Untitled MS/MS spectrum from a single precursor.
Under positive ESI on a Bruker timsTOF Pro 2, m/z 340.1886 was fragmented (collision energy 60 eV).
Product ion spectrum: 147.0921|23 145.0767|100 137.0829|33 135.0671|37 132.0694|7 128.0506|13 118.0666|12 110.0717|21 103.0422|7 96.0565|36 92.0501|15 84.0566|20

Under [M+H]+, neutral M equals 340.1886 - 1.0073 = 339.1813 Da.
Within 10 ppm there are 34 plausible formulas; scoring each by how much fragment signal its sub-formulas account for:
C17H21N7O +1.7 ppm, 100%
C14H22FN7O2 -1.7 ppm, 100%
C15H26N5O2P -3.2 ppm, 100%
C16H25N3O5 +5.6 ppm, 96%
C14H25N7OS -8.3 ppm, 100%
Candidate C17H21N7O preferred (+1.7 ppm, RDBE 11); candidates such as C14H22FN7O2 achieve the same coverage only with more heteroatom kinds.
Given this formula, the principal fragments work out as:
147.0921 C9H11N2+, loss of C8H11N5O
145.0767 C9H9N2+, loss of C8H13N5O
137.0829 C6H9N4+, loss of C11H13N3O
135.0671 C6H7N4+, loss of C11H15N3O
132.0694 C8H8N2+, loss of C9H14N5O
128.0506 C9H6N+, loss of C8H16N6O
110.0717 C5H8N3+, loss of C12H14N4O
96.0565 C4H6N3+, loss of C13H16N4O
84.0566 C3H6N3+, loss of C14H16N4O
Pieces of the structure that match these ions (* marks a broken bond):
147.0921 *Cc1nc2ccccc2n1C
145.0767 *Cc1nc2ccccc2n1C
137.0829 *C1Cn2c(C)nnc2CN1*
135.0671 *C1Cn2c(C)nnc2CN1*
Note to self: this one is CNC(=O)C1Cn2c(C)nnc2CN1Cc1nc2ccccc2n1C, C17H21N7O.
